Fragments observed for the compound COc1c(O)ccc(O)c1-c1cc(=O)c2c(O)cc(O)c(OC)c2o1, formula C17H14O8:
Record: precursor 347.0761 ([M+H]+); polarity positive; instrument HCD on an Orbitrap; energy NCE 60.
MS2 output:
S (> 30 %):
317.0290 [C15H9O8+],314.0421 [C16H10O7+],289.0344 [C14H9O7+],169.0131,150.0310 [C8H6O3+]
M (5–30 %):
286.0473 [C15H10O6+],194.0208 [C9H6O5+],181.0133
